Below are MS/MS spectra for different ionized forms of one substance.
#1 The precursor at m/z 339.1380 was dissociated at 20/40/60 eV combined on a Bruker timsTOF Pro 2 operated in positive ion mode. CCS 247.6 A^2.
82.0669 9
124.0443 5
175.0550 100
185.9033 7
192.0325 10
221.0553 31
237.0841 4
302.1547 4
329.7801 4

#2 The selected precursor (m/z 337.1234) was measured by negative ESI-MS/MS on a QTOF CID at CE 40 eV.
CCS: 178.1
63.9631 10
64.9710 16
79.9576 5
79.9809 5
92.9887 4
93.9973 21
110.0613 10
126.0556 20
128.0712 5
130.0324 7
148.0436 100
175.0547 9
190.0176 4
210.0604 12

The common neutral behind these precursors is 338.1307 from 339.1380 as [M+H]+; 338.1307 from 337.1234 as [M-H]-.
{"formula": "C16H22N2O4S", "fragments": "from the [M-H]- precursor, 210.0604 C10H12NO2S-, 148.0436 C5H10NO2S-, 126.0556 C6H8NO2-, 93.9973 CH4NO2S-, 64.9710 HO2S-", "smiles": "CC1CN(S(=O)(=O)N2CCC(C(=O)O)CC2)C1c1ccccc1"}
